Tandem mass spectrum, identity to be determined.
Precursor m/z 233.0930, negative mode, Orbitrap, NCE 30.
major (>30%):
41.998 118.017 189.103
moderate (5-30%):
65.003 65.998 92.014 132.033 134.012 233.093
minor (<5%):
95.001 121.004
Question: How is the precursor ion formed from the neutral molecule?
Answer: [M-H]-
Question: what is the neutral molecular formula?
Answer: C12H14N2O3
Question: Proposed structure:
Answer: CC(C)(C)Cc1noc2ncc(C(=O)O)cc12
